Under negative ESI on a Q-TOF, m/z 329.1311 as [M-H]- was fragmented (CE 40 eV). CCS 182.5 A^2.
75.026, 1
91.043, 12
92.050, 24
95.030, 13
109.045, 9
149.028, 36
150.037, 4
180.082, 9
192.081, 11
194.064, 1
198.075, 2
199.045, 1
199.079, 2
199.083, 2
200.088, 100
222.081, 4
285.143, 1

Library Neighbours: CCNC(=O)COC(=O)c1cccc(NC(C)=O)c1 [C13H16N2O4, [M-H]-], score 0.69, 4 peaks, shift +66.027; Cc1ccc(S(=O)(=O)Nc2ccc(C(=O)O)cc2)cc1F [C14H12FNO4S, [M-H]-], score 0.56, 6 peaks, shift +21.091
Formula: C18H19FN2O3
Precursor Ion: C18H18FN2O3-
Fragments: 149.028 C8H4FNO-, 95.030 C6H4F-, 92.050 C6H6N-
Groups: carboxylic acid, amide, benzene ring, pyridine, aryl fluoride
Smiles: C(c1ccccc1F)N(CCC)C(=O)c1cc(C(=O)O)cnc1C
